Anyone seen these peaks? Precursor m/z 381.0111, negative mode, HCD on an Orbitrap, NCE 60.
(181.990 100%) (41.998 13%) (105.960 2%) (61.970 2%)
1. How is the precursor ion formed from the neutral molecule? [M-H]-
2. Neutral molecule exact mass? 382.0190
3. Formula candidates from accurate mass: C16H12ClFN2O4S (-1.7 ppm), C9H15Cl2F2N4O4P (+2.0 ppm), C17H13ClFO5P (+2.8 ppm), C10H15N4O6PS2 (+3.4 ppm), C16H9ClF2N2O5 (+4.1 ppm); 106 CHNOPSFCl formulas within 5 ppm
4. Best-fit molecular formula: C16H12ClFN2O4S
5. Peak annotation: 41.998 CNO-
6. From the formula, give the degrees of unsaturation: 11
7. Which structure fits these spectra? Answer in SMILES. CC(C(=O)Nc1ccc(F)c(Cl)c1)N1C(=O)c2ccccc2S1(=O)=O
